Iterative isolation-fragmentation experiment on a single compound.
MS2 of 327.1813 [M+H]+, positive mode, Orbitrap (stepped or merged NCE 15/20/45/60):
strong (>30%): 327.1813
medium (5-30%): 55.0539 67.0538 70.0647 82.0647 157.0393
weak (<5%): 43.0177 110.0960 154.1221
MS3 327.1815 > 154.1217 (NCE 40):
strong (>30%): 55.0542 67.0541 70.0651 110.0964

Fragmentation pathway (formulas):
C18H23N4O2+ -(C9H7N3O)-> C9H16NO+
Formula: C18H22N4O2
Smiles: O=C(NC1CCN(C2CCOCC2)C1)c1ccc2nccnc2c1
